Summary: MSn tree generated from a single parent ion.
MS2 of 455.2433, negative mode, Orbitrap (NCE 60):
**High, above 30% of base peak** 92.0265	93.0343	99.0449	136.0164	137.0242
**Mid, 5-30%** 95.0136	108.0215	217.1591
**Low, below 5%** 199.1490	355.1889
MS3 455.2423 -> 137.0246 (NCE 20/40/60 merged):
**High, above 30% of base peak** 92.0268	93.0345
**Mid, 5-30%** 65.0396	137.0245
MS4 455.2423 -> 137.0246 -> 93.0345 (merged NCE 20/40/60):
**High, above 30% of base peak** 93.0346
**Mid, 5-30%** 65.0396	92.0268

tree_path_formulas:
C27H35O6- -(C20H30O3)-> C7H5O3- -(CO2)-> C6H5O-
Adduct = [M-H]-
Formula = C27H36O6
Class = Lipids and lipid-like molecules > Prenol lipids > Sesquiterpenoids
Np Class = Terpenoids > Sesquiterpenoids
Smiles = CC=C(C)C(=O)OC1C=C(C)CC(OC(=O)c2ccc(O)cc2)C2C1(C)CCC2(O)C(C)C
Main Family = Apiaceae
